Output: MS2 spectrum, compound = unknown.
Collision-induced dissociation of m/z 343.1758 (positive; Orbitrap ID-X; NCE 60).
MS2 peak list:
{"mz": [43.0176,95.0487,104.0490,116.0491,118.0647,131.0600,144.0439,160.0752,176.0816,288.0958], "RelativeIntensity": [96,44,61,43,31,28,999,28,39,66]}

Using [M+H]+, the arithmetic 343.1758 - 1.0073 gives 342.1685 Da for M.
5 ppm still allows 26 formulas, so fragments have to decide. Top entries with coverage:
C12H23N8O2P +1.1 ppm, 95%
C18H22N4O3 -1.9 ppm, 95%
C11H19FN10O2 +2.6 ppm, 95%
C11H22N10OS -4.0 ppm, 95%
Candidate C18H22N4O3 preferred (-1.9 ppm, RDBE 10); candidates such as C12H23N8O2P achieve the same coverage only with more heteroatom kinds.
So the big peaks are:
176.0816 C9H10N3O+, loss of C9H13NO2
144.0439 C9H6NO+, loss of C9H17N3O2
118.0647 C8H8N+, loss of C10H15N3O3
116.0491 C8H6N+, loss of C10H17N3O3
95.0487 C6H7O+, loss of C12H16N4O2
Bond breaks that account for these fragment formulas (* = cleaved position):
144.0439 *c1onc(-c2ccccc2)c1*
Our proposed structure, Cc1onc(-c2ccccc2)c1C(=O)NNC(=O)NC1CCCCC1, matches the formula C18H22N4O3.
